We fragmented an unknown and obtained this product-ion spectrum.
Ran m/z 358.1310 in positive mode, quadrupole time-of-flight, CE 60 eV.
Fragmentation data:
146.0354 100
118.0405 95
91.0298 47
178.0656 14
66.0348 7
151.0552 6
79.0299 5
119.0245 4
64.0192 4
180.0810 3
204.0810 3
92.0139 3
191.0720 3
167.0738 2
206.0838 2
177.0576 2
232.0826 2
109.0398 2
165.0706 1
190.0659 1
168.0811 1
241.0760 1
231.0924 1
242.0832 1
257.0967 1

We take [M+H]+, so the intact neutral weighs 358.1310 - 1.0073 = 357.1237 Da.
Mass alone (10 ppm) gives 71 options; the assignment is C20H15N5O2, error +3.2 ppm, RDBE 16.
Fragment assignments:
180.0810 C13H10N+, loss of C7H6N4O2
178.0656 C13H8N+, loss of C7H8N4O2
151.0552 C12H7+, loss of C8H9N5O2
146.0354 C7H4N3O+, loss of C13H12N2O
118.0405 C6H4N3+, loss of C14H12N2O2
Cleavage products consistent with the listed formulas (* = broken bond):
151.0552 *c1ccccc1-c1ccccc1
118.0405 *c1cnn2c(*)ccnc12
Spectrum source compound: NC(=O)c1cnn2c(C(=O)Nc3ccccc3-c3ccccc3)ccnc12, C20H15N5O2.
